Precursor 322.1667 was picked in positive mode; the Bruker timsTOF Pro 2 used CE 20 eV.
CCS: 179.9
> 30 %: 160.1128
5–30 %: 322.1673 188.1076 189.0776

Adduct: [M+H]+
Candidate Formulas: C18H19N5O (+1.4 ppm), C18H27NS2 (+2.9 ppm), C7H22ClF2N9O (-3.0 ppm), C18H24FNOS (+9.8 ppm); 28 CHNOPSFCl formulas within 10 ppm
Formula: C18H19N5O
Fragments: 189.0776 C9H9N4O+, 188.1076 C12H14NO+, 160.1128 C11H14N+
Smiles: c1cccc2c1CN(C(C)C(=O)Nc1ccnc3ccnn13)CC2
